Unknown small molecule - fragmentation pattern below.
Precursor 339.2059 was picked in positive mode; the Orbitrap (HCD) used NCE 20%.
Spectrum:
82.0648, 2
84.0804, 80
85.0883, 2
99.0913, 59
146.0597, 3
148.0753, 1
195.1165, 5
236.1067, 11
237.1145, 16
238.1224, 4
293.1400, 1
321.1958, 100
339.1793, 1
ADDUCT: [M+H]+
NEUTRAL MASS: 338.1994
PRECURSOR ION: C21H27N2O2+
DIAGNOSTIC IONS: 84.0804 = tetrahydropyridinium (piperidine type)
FORMULA: C21H26N2O2
GROUPS: amide, alcohol, benzene ring, piperidine
SMILES: Cc1cccc(C(O)(C(=O)NN2CCCCC2)c2cccc(C)c2)c1
NAME: 2-hydroxy-2,2-bis(3-methylphenyl)-N-(1-piperidinyl)acetamide
